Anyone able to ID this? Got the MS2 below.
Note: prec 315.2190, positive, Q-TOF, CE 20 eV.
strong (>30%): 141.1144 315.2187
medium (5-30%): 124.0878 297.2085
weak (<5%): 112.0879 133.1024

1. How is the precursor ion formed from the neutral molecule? [M+H]+
2. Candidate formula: C18H26N4O
3. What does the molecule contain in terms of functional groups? amide, benzene ring
4. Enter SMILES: CCc1ccc(C(C)CC(=O)NCC(C)c2nncn2C)cc1
5. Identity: 3-(4-ethylphenyl)-N-[2-(4-methyl-4H-1,2,4-triazol-3-yl)propyl]butanamide
